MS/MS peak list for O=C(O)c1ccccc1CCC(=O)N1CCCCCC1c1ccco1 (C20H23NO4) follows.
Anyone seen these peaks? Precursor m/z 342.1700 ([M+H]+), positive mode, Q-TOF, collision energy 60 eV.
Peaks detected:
(160.0766,12); (159.0447,4); (148.0772,3); (133.0654,16); (131.0498,71);
(130.0663,20); (117.0704,4); (115.0548,10); (107.0500,8); (105.0709,9);
(103.0551,100); (98.0974,16); (91.0551,15); (81.0348,20); (79.0554,25);
(77.0399,38)
CCS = 179.0
